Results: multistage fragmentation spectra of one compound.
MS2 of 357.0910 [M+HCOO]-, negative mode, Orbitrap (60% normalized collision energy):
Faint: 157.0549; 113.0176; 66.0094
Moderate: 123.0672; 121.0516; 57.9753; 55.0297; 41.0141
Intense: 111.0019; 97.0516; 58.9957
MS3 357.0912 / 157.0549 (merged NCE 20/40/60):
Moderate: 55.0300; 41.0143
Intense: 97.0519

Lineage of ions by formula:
C11H17N8O2S2-, minus C6H8N4O2S gives C5H9N4S-
MolecularFormula: C10H16N8S2
What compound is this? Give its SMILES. N(C#N)C(=NC)NCCSCc1csc(N=C(N)N)n1
Best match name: Tiotidine
